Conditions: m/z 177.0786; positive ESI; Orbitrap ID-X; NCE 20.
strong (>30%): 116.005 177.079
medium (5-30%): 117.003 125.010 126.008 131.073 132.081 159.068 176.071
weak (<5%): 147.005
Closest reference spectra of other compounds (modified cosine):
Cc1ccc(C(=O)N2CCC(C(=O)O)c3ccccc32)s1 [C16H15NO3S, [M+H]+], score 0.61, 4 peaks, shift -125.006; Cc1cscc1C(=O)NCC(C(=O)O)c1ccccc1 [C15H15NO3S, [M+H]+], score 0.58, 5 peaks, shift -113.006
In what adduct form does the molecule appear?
[M]+
Possible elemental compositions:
C10H11NO2 (+1.0 ppm)
Q: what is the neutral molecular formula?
C10H11NO2
Fragmentation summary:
176.071 C10H10NO2+; 159.068 C10H9NO+; 132.081 C9H10N+
What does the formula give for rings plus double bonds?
6
Suggested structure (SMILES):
O=C(O)c1cccc2c1CCCN2
